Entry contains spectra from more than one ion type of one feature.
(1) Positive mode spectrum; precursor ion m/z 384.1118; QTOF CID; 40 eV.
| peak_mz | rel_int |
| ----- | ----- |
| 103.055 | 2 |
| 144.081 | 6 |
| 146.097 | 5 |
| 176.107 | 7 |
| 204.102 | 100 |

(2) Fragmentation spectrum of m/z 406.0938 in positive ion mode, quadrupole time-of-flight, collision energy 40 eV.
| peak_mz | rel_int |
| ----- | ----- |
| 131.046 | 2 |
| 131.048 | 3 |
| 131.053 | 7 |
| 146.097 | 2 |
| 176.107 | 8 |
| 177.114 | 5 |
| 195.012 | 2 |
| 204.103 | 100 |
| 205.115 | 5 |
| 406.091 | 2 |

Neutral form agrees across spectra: 383.1045 from 384.1118 as [M+H]+; 383.1046 from 406.0938 as [M+Na]+.
Neutral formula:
C20H18ClN3O3
Note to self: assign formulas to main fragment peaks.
from the [M+H]+ precursor, 204.102 C12H14NO2+, 176.107 C11H14NO+, 146.097 C10H12N+, 144.081 C10H10N+
SMILES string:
COC(=O)C1CN(Cc2nnc(-c3ccc(Cl)cc3)o2)Cc2ccccc21
